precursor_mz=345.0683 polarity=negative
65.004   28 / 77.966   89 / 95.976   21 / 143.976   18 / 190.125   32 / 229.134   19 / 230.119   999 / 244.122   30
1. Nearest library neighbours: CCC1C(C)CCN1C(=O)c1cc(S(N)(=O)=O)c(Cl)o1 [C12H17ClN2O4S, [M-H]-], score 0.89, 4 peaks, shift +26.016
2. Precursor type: [M-H]-
3. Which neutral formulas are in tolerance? C14H19ClN2O4S (+0.5 ppm), C9H16F2N4O6S (-0.8 ppm), C14H13F3N2O5 (-6.0 ppm), C10H12ClF5N6 (+6.8 ppm), C12H22Cl2FN2O2P (-7.0 ppm); 114 CHNOPSFCl formulas within 10 ppm
4. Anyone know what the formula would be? C14H19ClN2O4S
5. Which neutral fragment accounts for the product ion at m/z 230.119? ClH2NO2S
6. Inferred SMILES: CC(NC(=O)c1cc(S(N)(=O)=O)c(Cl)o1)C1CC2CCC1C2
7. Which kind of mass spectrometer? Bruker timsTOF Pro 2
8. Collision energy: 40 eV
9. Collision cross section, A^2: 190.3
